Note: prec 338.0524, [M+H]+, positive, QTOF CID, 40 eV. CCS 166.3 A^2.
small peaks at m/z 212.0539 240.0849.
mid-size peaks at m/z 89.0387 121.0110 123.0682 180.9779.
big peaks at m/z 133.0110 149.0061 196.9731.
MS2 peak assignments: 196.9731 C8H5O2S2+; 180.9779 C8H5OS2+; 133.0110 C8H5S+; 123.0682 C7H9NO+; 89.0387 C7H5+
From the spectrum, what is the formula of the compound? C15H15NO4S2
Sum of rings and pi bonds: 9
Substructures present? carboxylic acid; sulfonamide; benzene ring; pyrrolidine; thiophene
Assigned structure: O=C(O)C1CC2CCC1N2S(=O)(=O)c1csc2ccccc12
Compound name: 7-(1-benzothiophene-3-sulfonyl)-7-azabicyclo[2.2.1]heptane-2-carboxylic acid
